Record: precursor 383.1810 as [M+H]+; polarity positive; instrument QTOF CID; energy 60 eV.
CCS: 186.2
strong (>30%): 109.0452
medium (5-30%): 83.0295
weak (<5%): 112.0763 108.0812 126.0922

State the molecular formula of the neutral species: C19H27FN2O3S
Functional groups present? amide, benzene ring, morpholine, aryl fluoride
Annotation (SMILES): CC(CCc1cccc(F)c1)C(=O)N1CCOC2(CCS(=N)(=O)CC2)C1
